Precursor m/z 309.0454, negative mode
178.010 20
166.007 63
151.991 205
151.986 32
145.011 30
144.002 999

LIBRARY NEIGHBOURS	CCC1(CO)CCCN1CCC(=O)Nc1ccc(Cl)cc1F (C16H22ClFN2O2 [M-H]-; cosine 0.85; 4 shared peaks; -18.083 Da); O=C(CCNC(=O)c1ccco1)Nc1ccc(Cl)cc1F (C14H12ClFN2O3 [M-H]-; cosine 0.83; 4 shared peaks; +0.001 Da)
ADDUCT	[M-H]-
FORMULA	C14H12ClFN2O3
SMILES	O=C(CCNC(=O)c1ccco1)Nc1cccc(Cl)c1F
INSTRUMENT	Bruker timsTOF Pro 2
COLLISION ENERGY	60 eV
CCS	166.9
